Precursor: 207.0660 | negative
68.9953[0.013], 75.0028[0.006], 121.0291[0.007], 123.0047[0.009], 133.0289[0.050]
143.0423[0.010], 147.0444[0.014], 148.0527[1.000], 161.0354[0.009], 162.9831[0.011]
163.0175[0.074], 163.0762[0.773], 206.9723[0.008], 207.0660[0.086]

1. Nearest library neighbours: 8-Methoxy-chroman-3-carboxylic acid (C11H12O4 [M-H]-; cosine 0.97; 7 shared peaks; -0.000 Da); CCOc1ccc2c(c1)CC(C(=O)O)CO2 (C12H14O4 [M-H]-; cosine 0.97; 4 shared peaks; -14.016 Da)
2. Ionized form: [M-H]-
3. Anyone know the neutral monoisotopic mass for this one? 208.0736
4. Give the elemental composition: C11H12O4
5. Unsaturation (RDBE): 6
6. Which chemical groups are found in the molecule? carboxylic acid, methoxy, benzene ring
7. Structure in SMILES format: COc1ccc2c(c1)CC(C(=O)O)CO2
8. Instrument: Orbitrap ID-X
9. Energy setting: NCE 15/20/60 merged
